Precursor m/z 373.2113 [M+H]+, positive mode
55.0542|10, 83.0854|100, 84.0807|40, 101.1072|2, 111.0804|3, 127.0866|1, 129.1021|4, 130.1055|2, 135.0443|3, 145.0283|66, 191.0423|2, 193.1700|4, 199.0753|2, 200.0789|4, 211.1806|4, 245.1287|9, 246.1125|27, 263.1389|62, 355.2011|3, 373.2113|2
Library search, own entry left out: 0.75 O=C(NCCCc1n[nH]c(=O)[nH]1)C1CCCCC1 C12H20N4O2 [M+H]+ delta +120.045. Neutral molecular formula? C21H28N2O4. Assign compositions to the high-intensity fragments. 263.1389 C14H19N2O3+; 246.1125 C14H16NO3+; 145.0283 C9H5O2+; 84.0807 C5H10N+; 83.0854 C6H11+. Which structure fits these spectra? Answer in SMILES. O=C(O)c1ccc(CC(=O)N2CCC(NC(=O)C3CCCCC3)CC2)cc1. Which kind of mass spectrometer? Orbitrap ID-X. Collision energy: 30% (normalized).
